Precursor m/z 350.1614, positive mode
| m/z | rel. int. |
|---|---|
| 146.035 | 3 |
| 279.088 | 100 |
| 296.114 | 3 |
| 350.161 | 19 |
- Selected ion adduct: [M+H]+
- Candidate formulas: C19H19N5O2 (+0.7 ppm), C15H28Cl2F3N (-2.8 ppm), C13H21F2N5O4 (-5.8 ppm), C8H25Cl2N9O2 (+9.4 ppm); 54 CHNOPSFCl formulas within 10 ppm
- Which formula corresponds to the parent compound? C19H19N5O2
- Name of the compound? N-{5-[(cyclopropylmethyl)carbamoyl]-2-methylphenyl}imidazo[1,2-a]pyrimidine-2-carboxamide
- Annotation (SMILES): Cc1ccc(C(=O)NCC2CC2)cc1NC(=O)c1cn2cccnc2n1
- Which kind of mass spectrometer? Bruker timsTOF Pro 2
- CE: 20 eV
- CCS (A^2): 188.6
